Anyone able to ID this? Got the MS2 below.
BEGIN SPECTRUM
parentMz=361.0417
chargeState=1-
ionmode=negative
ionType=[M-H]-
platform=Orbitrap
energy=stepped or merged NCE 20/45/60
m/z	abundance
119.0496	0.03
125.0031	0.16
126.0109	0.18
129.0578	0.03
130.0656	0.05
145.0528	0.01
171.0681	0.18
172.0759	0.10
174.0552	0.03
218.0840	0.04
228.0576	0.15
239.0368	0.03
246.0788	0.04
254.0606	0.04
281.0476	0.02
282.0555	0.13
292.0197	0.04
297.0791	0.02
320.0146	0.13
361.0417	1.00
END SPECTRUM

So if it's [M-H]-, the molecule itself is 361.0417 + 1.0073 = 362.0490 Da.
79 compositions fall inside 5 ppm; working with C17H15ClN2O3S (-0.6 ppm; RDBE 11).
MS2 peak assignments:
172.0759 C11H10NO-, loss of C6H4ClNO2S
130.0656 C9H8N-, loss of C8H6ClNO3S
126.0109 C6H5ClN-, loss of C11H9NO3S
Solution: N-(4-CHLOROPHENYL)-4-(3,5-DIMETHYL-1,2-OXAZOL-4-YL)BENZENE-1-SULFONAMIDE (C17H15ClN2O3S), SMILES Cc1noc(C)c1-c1ccc(S(=O)(=O)Nc2ccc(Cl)cc2)cc1.
Alternative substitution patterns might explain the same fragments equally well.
